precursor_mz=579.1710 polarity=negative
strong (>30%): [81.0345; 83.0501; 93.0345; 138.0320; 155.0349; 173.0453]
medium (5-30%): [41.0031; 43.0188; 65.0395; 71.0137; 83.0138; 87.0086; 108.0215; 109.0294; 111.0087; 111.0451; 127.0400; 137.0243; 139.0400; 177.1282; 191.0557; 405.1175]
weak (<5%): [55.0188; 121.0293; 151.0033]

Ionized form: [M-H]-. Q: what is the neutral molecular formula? C27H32O14. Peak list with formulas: 405.1175 C20H21O9-, 173.0453 C7H9O5-, 155.0349 C7H7O4-, 138.0320 C7H6O3-, 137.0243 C7H5O3-, 93.0345 C6H5O-, 83.0501 C5H7O-, 81.0345 C5H5O-. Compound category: Carbohydrates and carbohydrate conjugates. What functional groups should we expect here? ester, phenol, alcohol, glycoside, benzene ring. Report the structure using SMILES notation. O=C(OCC1OC(Oc2ccc(O)cc2COC(=O)C2(O)C(O)CCC(O)C2O)C(O)C(O)C1O)c1ccccc1. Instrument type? Orbitrap ID-X, MSn scans merged into one pseudo-MS2. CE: NCE 15/20/40/60 merged.
